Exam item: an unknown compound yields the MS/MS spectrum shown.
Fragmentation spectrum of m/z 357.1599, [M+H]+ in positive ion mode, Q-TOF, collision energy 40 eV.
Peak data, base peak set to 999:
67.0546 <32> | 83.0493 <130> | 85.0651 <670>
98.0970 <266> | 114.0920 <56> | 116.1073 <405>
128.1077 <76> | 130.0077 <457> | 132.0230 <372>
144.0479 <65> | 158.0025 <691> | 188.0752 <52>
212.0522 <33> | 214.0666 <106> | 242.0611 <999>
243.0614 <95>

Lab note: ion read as [M+H]+, so M = 357.1599 - 1.0073 = 356.1526 Da.
69 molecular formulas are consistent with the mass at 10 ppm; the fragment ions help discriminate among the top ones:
C12H25FN4O5S -1.0 ppm, 97%
C15H24N4O4S +2.2 ppm, 95%
C13H29N2O5PS -2.4 ppm, 97%
Equal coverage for C15H24N4O4S and C12H25FN4O5S in the MS/MS; the formula we report is C15H24N4O4S (+2.2 ppm, RDBE 6).
Sub-formulas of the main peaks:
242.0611 C9H12N3O3S+, loss of C6H13NO
158.0025 C4H4N3O2S+, loss of C11H21NO2
132.0230 C3H6N3OS+, loss of C12H19NO3
130.0077 C3H4N3OS+, loss of C12H21NO3
128.1077 C7H14NO+, loss of C8H11N3O3S
116.1073 C6H14NO+, loss of C9H11N3O3S
98.0970 C6H12N+, loss of C9H13N3O4S
85.0651 C5H9O+, loss of C10H16N4O3S
83.0493 C5H7O+, loss of C10H18N4O3S
Note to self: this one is n1(CC2CCCO2)c(SCC(=O)N2CC(C)OC(C)C2)n[nH]c1=O, C15H24N4O4S.
